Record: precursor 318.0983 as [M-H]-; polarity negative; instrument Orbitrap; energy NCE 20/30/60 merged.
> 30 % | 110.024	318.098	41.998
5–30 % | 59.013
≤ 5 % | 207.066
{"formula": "C16H17NO6", "smiles": "COc1ccc(C(CC(=O)O)NC(=O)c2ccco2)cc1OC"}
